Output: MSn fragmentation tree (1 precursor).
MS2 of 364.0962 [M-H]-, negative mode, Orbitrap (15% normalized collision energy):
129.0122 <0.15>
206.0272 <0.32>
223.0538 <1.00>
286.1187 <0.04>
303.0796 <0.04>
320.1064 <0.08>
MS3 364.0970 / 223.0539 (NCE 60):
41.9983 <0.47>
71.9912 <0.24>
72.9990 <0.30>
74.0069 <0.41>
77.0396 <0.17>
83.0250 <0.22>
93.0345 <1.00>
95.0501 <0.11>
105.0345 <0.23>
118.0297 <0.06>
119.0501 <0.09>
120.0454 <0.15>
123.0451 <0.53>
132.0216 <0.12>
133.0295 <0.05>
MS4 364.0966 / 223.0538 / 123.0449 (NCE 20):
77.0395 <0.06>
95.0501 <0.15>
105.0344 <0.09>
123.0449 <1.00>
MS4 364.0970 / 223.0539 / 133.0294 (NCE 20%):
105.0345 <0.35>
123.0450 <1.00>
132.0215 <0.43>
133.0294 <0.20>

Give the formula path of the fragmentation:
C16H18N3O5S-, minus C6H7NO3 gives C10H11N2O2S-, minus C2H6N2S gives C8H5O2-
formula: C16H19N3O5S
class: Beta lactams
name: amoxicillin
smiles: CC1(C)SC2C(NC(=O)C(N)c3ccc(O)cc3)C(=O)N2C1C(=O)O
reported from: Podophyllum peltatum, Arundo donax
